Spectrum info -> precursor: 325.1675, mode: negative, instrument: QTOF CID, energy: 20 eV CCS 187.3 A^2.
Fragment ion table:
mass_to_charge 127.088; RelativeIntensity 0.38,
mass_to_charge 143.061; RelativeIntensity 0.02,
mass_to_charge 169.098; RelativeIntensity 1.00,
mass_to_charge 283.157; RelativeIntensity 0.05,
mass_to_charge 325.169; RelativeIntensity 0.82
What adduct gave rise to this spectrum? [M-H]-. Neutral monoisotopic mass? 326.1743. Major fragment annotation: 283.157 C16H19N4O-; 169.098 C8H13N2O2-; 127.088 C6H11N2O-. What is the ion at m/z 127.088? C6H11N2O-. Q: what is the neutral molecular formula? C18H22N4O2. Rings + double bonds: 10. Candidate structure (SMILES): CC(=O)N1CCCC(C(=O)NCc2ncc(-c3ccccc3)[nH]2)C1.
